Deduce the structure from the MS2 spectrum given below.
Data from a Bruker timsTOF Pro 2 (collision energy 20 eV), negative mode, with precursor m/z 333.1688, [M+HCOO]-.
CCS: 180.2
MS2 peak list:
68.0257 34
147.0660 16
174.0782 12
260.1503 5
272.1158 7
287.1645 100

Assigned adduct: [M+HCOO]-. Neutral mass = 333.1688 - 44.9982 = 288.1706 Da.
Taking C14H20N6O from the 15 candidates at 10 ppm (+2.6 ppm error, RDBE 8).
Here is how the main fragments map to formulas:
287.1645 C14H19N6O-, loss of formic acid from the adduct (CH2O2)
174.0782 C8H8N5-, loss of C7H13NO3
147.0660 C7H7N4-, loss of C8H14N2O3
68.0257 C2H2N3-, loss of C13H19N3O3
Bond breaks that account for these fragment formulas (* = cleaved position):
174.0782 *NCc1cccnc1-n1cncn1
147.0660 *c1cccnc1-n1cncn1
68.0257 *n1cncn1
The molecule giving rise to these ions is CC(C)C(C)NC(=O)NCc1cccnc1-n1cncn1 (C14H20N6O).
